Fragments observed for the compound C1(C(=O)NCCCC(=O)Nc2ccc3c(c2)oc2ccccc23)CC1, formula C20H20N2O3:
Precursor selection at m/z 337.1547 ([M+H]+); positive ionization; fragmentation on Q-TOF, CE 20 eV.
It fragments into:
30-100%: 69.034 [C4H5O+],154.087 [C8H12NO2+],251.118 [C16H15N2O+]
5-30%: 86.060 [C4H8NO+],184.075 [C12H10NO+],252.102 [C16H14NO2+],337.155 [C20H21N2O3+]
0-5%: 319.145 [C20H19N2O2+]
CCS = 189.2
